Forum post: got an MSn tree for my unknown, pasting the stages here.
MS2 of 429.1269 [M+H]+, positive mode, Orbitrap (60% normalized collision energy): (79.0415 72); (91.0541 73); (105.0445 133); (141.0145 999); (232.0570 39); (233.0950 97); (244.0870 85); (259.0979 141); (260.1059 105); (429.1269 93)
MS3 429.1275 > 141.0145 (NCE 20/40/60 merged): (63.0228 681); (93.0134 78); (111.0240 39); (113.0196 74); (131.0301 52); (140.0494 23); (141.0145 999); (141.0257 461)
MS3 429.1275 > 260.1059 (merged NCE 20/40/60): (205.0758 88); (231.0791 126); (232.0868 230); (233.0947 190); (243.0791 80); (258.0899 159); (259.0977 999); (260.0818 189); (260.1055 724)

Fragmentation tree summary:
C23H15F2N6O+ -(C16H12N6)-> C7H3F2O+
formula	C23H14F2N6O
smiles	O=C(Nc1cccc(-c2ccc3nnc(-c4ccncc4)n3n2)c1)c1c(F)cccc1F
